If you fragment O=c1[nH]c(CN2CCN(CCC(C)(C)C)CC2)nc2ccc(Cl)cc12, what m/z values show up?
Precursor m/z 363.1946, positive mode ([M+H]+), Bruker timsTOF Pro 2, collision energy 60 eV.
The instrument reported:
	<p m="183.187" h="422"/> = C11H23N2+
	<p m="181.171" h="29"/> = C11H21N2+
	<p m="181.017" h="39"/> = C8H6ClN2O+
	<p m="168.163" h="25"/> = C10H20N2+
	<p m="166.006" h="33"/>
	<p m="140.144" h="737"/> = C9H18N+
	<p m="128.144" h="27"/> = C8H18N+
	<p m="127.123" h="848"/> = C7H15N2+
	<p m="126.128" h="22"/> = C8H16N+
	<p m="125.107" h="31"/> = C7H13N2+
	<p m="112.100" h="282"/> = C6H12N2+
	<p m="111.093" h="36"/> = C6H11N2+
	<p m="98.084" h="527"/> = C5H10N2+
	<p m="97.076" h="119"/> = C5H9N2+
	<p m="85.102" h="58"/> = C6H13+
	<p m="84.081" h="1000"/> = C5H10N+
	<p m="83.060" h="33"/> = C4H7N2+
	<p m="82.066" h="28"/> = C5H8N+
	<p m="70.065" h="235"/> = C4H8N+
Ion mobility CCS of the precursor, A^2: 191.8
